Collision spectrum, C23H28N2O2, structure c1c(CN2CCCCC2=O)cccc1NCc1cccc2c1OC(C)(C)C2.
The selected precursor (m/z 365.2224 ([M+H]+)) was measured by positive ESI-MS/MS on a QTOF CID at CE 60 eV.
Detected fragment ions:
tall, 30-100%	91.055 [C7H7+]	119.050 [C8H7O+]	161.096 [C11H13O+]
medium, 5-30%	105.070 [C8H9+]	106.067 [C7H8N+]	120.081 [C8H10N+]	128.062 [C10H8+]	133.065 [C9H9O+]	133.102 [C10H13+]
short, 0-5%	77.039 [C6H5+]	79.055 [C6H7+]	103.054 [C8H7+]	117.070 [C9H9+]	143.086 [C11H11+]	146.073 [C10H10O+]	210.092 [C14H12NO+]
